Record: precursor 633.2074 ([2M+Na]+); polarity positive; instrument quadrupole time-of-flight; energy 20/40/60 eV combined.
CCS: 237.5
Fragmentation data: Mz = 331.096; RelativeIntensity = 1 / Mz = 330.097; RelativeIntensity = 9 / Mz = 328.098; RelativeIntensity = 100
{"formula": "C16H19NO3S"}
